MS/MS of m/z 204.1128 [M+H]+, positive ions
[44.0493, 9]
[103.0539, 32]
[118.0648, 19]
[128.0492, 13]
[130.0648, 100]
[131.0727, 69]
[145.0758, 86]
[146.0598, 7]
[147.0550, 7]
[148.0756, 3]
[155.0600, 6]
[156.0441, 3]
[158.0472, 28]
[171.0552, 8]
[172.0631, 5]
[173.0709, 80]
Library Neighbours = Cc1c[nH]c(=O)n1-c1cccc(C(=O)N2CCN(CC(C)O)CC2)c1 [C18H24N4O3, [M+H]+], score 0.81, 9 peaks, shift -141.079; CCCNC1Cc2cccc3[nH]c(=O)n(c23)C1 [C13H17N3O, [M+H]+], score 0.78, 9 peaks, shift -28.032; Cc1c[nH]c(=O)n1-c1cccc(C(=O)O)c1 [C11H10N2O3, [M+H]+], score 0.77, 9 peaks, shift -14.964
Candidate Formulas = C11H13N3O (-1.7 ppm), C6H13F4N3 (+4.7 ppm)
Formula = C11H13N3O
Fragments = 173.0709 C10H9N2O+, 171.0552 C10H7N2O+, 158.0472 C9H6N2O+, 155.0600 C10H7N2+, 147.0550 C8H7N2O+, 146.0598 C9H8NO+, 145.0758 C9H9N2+, 44.0493 C2H6N+
Class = Organoheterocyclic compounds / Benzimidazoles
Smiles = CNC1Cc2cccc3[nH]c(=O)n(c23)C1
Name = Sumanirole
Instrument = Orbitrap ID-X
Collision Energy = NCE 60
